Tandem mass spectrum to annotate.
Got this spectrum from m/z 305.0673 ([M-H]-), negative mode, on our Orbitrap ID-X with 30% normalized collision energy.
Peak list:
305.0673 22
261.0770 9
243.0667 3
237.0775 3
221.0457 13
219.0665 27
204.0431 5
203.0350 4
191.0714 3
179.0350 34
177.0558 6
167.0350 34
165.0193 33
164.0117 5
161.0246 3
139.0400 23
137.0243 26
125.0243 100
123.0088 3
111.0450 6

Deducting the [M-H]- adduct from the precursor gives 305.0673 + 1.0073 = 306.0746 Da.
Candidate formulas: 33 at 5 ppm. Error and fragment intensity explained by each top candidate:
C10H17F3O5S -1.0 ppm, 91%
C15H14O7 +2.0 ppm, 100%
C13H16F2O4S +2.7 ppm, 99%
C11H18F4OS2 +3.5 ppm, 89%
C10H15ClN4O5 +4.8 ppm, 95%
C15H14O7 is favoured by the fragmentation data (+2.0 ppm; RDBE 9).
Peak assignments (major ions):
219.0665 C12H11O4-, loss of C3H2O3
179.0350 C9H7O4-, loss of C6H6O3
167.0350 C8H7O4-, loss of C7H6O3
165.0193 C8H5O4-, loss of C7H8O3
139.0400 C7H7O3-, loss of C8H6O4
137.0243 C7H5O3-, loss of C8H8O4
125.0243 C6H5O3-, loss of C9H8O4
The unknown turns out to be (+)-Gallocatechin; its formula is C15H14O7 and its SMILES is Oc1cc(O)c2c(c1)OC(c1cc(O)c(O)c(O)c1)C(O)C2.
What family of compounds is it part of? Flavonoids / Flavans
